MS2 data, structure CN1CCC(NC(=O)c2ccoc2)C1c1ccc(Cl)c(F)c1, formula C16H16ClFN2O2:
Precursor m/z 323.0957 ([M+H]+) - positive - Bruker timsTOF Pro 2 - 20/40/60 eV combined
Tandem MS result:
Abundant (above 30% of base peak): 323.0964 [C16H17ClFN2O2+]	95.0135 [C5H3O2+]	212.0643 [C11H12ClFN+] | Less abundant (5-30%): 134.0534 [C9H7F+]	146.0534 [C10H7F+]	177.0950 [C11H12FN+]
